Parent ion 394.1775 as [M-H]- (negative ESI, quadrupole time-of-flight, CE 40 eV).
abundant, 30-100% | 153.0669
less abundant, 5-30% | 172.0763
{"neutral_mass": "395.1845", "formula": "C22H25N3O4", "fragments": "172.0763 C11H10NO-, 153.0669 C7H9N2O2-", "groups": "amide; imide; urea; benzene ring; furan", "smiles": "O=C(CCCN1C(=O)NC2(CCCC2)C1=O)NC(c1ccccc1)c1ccco1", "name": "4-{2,4-dioxo-1,3-diazaspiro[4.4]nonan-3-yl}-N-[(furan-2-yl)(phenyl)methyl]butanamide"}
